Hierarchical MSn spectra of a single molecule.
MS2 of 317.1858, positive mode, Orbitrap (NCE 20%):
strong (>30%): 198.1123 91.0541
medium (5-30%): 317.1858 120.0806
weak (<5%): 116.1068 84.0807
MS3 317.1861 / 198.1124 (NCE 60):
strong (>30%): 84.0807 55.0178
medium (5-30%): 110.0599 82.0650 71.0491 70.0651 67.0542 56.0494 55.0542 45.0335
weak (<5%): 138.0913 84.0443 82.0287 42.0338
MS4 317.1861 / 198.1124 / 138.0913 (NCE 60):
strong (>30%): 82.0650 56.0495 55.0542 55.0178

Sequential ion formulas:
C18H25N2O3+, minus C8H9N gives C10H16NO3+, minus C2H4O2 gives C8H12NO+
1. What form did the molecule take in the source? [M+H]+
2. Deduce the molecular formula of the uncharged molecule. C18H24N2O3
3. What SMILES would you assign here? COC1CCCN(C(=O)C2CC(=O)N(Cc3ccccc3)C2)C1
